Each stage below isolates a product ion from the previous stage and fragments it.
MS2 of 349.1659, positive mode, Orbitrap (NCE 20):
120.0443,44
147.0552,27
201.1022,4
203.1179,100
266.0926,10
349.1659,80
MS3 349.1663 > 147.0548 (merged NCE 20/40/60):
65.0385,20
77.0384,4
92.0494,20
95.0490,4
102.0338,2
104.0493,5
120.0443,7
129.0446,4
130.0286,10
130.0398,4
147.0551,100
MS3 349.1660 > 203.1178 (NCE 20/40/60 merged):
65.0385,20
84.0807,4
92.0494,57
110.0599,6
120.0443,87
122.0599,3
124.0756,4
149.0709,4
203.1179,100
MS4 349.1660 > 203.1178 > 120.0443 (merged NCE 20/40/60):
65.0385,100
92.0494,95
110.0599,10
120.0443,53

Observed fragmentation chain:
C20H21N4O2+ -(C12H14N2O)-> C8H7N2O+
C20H21N4O2+ -(C8H6N2O)-> C12H15N2O+ -(C5H9N)-> C7H6NO+
Adduct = [M+H]+
Formula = C20H20N4O2
Smiles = Cc1ccncc1C(=O)N1CCC(n2cnc3ccccc3c2=O)CC1
